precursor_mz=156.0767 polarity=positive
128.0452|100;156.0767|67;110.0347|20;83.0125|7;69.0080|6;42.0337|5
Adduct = [M+H]+
Neutral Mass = 155.0695
Formula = C6H9N3O2
Smiles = CCn1nnc(C)c1C(=O)O
Instrument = Orbitrap ID-X
Collision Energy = NCE 20%
